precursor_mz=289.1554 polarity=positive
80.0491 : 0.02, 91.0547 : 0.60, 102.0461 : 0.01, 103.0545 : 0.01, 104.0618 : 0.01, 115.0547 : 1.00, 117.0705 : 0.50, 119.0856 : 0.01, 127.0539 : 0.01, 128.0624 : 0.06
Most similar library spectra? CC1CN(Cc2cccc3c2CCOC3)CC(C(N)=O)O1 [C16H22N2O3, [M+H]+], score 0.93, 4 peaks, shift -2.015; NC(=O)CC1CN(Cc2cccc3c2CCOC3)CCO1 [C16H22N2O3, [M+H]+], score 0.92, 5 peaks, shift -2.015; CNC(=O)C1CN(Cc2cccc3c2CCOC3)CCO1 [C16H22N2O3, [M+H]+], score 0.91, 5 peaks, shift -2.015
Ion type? [M+H]+
neutral_monoisotopic_mass: 288.1474
MolecularFormula: C16H20N2O3
Identify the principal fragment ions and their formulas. 117.0705 C9H9+, 115.0547 C9H7+, 91.0547 C7H7+
List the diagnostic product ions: 91.0547 = benzyl/tropylium
Deduced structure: O=C(NCc1cccc2c1CCOC2)N1CC2CC2(O)C1
Instrument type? Bruker timsTOF Pro 2
Which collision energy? 60 eV
Collision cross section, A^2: 170.6
